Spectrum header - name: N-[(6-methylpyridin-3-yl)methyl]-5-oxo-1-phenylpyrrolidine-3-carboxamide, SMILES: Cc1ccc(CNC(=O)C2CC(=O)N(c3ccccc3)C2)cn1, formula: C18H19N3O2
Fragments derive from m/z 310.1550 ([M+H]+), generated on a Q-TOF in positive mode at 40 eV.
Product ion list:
77.039	6	C6H5+
79.055	4	C6H7+
106.066	100	C7H8N+
160.076	3	C10H10NO+
177.103	37	C10H13N2O+
205.097	5	C11H13N2O2+
